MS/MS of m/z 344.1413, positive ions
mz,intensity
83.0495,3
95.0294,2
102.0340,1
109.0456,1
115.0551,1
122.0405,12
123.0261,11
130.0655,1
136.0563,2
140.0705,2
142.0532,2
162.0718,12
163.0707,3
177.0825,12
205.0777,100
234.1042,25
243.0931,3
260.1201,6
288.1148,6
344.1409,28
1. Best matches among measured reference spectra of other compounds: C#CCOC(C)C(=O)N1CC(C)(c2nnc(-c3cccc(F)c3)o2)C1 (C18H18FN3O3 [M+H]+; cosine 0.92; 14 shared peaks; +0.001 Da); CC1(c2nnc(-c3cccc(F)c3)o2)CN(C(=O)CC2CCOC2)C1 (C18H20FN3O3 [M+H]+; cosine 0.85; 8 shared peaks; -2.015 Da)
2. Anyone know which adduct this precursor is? [M+H]+
3. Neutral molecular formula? C18H18FN3O3
4. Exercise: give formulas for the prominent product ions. 288.1148 C15H15FN3O2+; 260.1201 C14H15FN3O+; 234.1042 C12H13FN3O+; 205.0777 C11H10FN2O+; 177.0825 C10H10FN2+
5. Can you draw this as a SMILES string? C#CCOC(C)C(=O)N1CC(C)(c2nnc(-c3ccccc3F)o2)C1
6. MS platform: Bruker timsTOF Pro 2
7. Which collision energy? 20/40/60 eV combined
8. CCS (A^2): 182.1
